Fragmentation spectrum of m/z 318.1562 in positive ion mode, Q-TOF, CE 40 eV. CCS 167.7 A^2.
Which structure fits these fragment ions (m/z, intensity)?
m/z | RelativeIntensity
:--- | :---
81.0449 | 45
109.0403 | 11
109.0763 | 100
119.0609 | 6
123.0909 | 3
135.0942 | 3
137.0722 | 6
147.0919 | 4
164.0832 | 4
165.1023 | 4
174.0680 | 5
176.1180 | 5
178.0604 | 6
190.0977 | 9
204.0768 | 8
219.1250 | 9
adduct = [M+H]+
neutral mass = 317.1488
formula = C15H19N5O3
smiles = Oc1nc(C)cc(C(=O)NC2CCOC2c2cnn(CC)c2)n1
